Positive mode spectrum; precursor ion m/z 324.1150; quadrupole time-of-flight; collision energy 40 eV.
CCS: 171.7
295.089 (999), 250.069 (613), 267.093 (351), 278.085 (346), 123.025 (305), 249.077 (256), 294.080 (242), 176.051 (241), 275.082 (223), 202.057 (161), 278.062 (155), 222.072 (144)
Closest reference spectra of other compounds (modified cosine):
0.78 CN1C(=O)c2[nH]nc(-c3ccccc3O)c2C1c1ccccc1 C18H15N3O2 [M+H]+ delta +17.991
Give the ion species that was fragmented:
[M+H]+
State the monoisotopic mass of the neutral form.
323.1070
Which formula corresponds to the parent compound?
C18H14FN3O2
Ion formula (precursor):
C18H15FN3O2+
Structure, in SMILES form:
CN1C(=O)c2[nH]nc(-c3ccccc3O)c2C1c1ccc(F)cc1
